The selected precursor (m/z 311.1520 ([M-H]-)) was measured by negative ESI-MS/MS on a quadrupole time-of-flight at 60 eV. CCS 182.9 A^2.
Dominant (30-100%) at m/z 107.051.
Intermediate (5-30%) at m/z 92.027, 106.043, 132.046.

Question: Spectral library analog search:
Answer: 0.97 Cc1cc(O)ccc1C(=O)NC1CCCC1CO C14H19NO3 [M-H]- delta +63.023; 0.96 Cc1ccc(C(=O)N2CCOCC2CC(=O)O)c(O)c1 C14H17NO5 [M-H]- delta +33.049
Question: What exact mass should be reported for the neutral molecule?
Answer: 312.1586
Question: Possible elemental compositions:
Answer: C11H26Cl2N6 (-1.0 ppm), C17H20N4O2 (+2.1 ppm), C13H25FO7 (+2.7 ppm), C12H26FN2O4P (-6.9 ppm), C10H25N4O5P (+9.7 ppm); 32 CHNOPSFCl formulas within 10 ppm
Question: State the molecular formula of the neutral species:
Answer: C17H20N4O2
Question: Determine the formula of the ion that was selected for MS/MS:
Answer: C17H19N4O2-
Question: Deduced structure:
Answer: Cc1cc(O)ccc1C(=O)NCc1nnc(C2CC2)n1C1CC1
Question: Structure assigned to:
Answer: N-[(4,5-dicyclopropyl-4H-1,2,4-triazol-3-yl)methyl]-4-hydroxy-2-methylbenzamide
